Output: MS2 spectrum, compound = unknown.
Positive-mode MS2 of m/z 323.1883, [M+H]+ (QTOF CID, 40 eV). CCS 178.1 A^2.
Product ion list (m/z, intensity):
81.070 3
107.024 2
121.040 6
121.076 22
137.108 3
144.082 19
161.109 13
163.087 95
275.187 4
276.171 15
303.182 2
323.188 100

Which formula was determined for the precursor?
C16H24FN4O2+
Main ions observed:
163.087 C9H11N2O+, 161.109 C7H14FN2O+, 144.082 C7H11FNO+, 121.076 C7H9N2+
Suggest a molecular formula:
C16H23FN4O2
RDBE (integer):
7
What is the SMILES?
NC(=O)C(F)C1CCN(C(=O)c2cnc3n2CCCCC3)CC1
